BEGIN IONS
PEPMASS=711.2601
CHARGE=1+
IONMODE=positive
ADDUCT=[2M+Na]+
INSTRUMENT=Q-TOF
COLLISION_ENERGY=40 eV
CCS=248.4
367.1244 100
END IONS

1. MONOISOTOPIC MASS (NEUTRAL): 344.1348
2. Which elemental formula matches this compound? C16H19F3N2O3
